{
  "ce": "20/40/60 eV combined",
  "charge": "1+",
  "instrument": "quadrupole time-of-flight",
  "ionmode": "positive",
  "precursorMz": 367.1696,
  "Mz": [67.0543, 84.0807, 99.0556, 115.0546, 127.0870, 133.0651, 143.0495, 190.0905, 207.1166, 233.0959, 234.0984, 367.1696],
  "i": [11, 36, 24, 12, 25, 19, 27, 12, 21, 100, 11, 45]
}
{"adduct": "[M+H]+", "formula": "C18H26N2O4S", "name": "N-[1-(2-hydroxy-2,3-dihydro-1H-indene-2-carbonyl)piperidin-4-yl]propane-1-sulfonamide", "smiles": "CCCS(=O)(=O)NC1CCN(C(=O)C2(O)Cc3ccccc3C2)CC1"}
